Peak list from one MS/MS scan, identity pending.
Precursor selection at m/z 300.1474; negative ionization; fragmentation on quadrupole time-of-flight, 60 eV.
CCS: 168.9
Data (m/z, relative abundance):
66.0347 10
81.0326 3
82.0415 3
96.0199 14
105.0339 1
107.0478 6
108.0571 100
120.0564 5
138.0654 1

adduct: [M-H]-
neutral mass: 301.1539
precursor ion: C15H18N5O2-
formula: C15H19N5O2
rdbe: 9
groups: amide
smiles: O=C(NCC1CCOC1c1ncn[nH]1)c1cccn1C1CC1
name: 1-cyclopropyl-N-{[(2S,3S)-2-(1H-1,2,4-triazol-5-yl)oxolan-3-yl]methyl}-1H-pyrrole-2-carboxamide
